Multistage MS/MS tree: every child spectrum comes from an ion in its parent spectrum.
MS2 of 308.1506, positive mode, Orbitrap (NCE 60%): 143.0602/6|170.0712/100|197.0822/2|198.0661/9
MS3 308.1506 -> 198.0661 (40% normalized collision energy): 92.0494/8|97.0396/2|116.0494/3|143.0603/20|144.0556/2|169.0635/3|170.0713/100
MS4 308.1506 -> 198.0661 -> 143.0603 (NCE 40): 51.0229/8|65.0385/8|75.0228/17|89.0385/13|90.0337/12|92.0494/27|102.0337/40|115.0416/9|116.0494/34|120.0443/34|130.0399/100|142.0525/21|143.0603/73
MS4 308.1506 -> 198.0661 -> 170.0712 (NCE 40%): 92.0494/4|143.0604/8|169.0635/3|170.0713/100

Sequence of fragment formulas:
C17H18N5O+ -(C6H10N2)-> C11H8N3O+ -(C2HNO)-> C9H7N2+
C17H18N5O+ -(C6H10N2)-> C11H8N3O+ -(CO)-> C10H8N3+
{"adduct": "[M+H]+", "formula": "C17H17N5O", "smiles": "O=C(NCCn1cccc1)c1cccc(Nc2ncccn2)c1"}
